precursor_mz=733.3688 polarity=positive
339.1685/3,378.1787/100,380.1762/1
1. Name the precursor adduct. [2M+Na]+
2. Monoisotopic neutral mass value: 355.1896
3. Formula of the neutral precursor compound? C20H25N3O3
4. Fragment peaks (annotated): 378.1787 C20H25N3NaO3+
5. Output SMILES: N#Cc1cccc(CC(=O)N2CCC(CC3OCCC3C(N)=O)CC2)c1
6. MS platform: Bruker timsTOF Pro 2
7. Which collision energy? 60 eV
8. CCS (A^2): 250.2
